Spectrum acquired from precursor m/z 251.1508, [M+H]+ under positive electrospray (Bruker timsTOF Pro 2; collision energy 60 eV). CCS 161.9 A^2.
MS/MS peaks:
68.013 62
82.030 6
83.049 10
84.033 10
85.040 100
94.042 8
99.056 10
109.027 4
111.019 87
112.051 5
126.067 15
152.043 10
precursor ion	C12H19N4O2+
fragments	152.043 C6H6N3O2+; 126.067 C5H8N3O+; 83.049 C5H7O+
formula	C12H18N4O2
smiles	C1(CC)(CNC(=O)Nc2cc(OC)ncn2)CC1
name	3-[(1-ethylcyclopropyl)methyl]-1-(6-methoxypyrimidin-4-yl)urea
